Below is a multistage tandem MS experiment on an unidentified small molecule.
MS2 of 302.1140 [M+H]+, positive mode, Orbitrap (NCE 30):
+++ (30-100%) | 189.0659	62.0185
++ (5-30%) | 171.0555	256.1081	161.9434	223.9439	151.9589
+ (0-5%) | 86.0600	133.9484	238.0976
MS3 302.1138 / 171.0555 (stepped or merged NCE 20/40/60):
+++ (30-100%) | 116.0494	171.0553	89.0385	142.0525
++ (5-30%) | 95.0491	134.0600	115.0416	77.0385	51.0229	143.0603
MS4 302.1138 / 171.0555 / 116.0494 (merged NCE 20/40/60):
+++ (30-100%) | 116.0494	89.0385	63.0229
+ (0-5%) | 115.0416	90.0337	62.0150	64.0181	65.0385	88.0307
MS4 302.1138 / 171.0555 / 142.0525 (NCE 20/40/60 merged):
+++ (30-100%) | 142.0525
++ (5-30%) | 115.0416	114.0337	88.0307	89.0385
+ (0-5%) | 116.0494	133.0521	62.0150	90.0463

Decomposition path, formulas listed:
C15H16N3O4+, minus C5H9NO3 gives C10H7N2O+, minus C2HNO gives C8H6N+
C15H16N3O4+, minus C5H9NO3 gives C10H7N2O+, minus CHO gives C9H6N2+
- What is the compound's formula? C15H15N3O4
- Top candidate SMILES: O=C(NC1(C(=O)O)CCOC1)c1ccn(-c2ccccc2)n1
